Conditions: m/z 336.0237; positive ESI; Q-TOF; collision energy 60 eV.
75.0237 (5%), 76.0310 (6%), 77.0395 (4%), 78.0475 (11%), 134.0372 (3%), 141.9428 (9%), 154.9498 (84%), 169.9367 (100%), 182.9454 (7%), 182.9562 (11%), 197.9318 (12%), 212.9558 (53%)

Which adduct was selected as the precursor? [M+H]+. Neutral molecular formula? C15H14BrNO3. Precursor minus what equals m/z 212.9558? C7H9NO. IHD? 9. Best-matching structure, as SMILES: c1(C(=O)Nc2ccc(O)cc2C)ccc(Br)cc1OC.
